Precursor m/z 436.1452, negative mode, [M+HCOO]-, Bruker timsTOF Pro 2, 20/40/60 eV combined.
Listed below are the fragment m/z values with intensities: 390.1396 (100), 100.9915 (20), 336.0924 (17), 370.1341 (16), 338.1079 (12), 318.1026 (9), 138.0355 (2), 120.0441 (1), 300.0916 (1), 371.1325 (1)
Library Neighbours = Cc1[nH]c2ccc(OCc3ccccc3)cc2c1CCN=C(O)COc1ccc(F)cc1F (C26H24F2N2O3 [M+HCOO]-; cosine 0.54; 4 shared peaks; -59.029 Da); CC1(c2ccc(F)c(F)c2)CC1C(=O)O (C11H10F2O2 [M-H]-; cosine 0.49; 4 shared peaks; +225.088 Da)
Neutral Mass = 391.1474
Formula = C17H24ClF2N3O3
Fragments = 390.1396 C17H23ClF2N3O3-; 370.1341 C17H22ClFN3O3-; 338.1079 C16H18ClFN3O2-; 336.0924 C16H16ClFN3O2-; 100.9915 C3H2ClN2-
Smiles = C1(NC(=O)C2(OC)CCC(F)(F)CC2)CC(Cn2cc(Cl)cn2)CC1O
